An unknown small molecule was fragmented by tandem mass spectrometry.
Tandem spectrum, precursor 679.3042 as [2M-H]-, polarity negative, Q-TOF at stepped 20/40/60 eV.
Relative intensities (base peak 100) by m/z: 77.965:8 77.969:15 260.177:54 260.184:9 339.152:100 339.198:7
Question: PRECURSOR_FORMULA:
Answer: C30H47N8O6S2-
Question: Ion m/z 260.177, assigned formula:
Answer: C15H22N3O-
Question: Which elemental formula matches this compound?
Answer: C15H24N4O3S
Question: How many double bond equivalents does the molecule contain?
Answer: 6
Question: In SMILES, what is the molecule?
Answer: Cc1ccc(NC(=O)C(C)N2CCN(S(N)(=O)=O)CC2)cc1C
